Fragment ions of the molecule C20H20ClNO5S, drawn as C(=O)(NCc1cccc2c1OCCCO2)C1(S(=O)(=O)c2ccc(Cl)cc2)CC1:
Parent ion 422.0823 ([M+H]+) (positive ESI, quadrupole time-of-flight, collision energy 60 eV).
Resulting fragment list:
strong (>30%): 135.044 [C8H7O2+] 163.076 [C10H11O2+]
medium (5-30%): 77.039 [C6H5+] 79.054 [C6H7+] 91.055 [C7H7+] 105.033 [C7H5O+] 107.050 [C7H7O+] 115.055 [C9H7+] 117.070 [C9H9+] 123.045 [C7H7O2+] 138.995
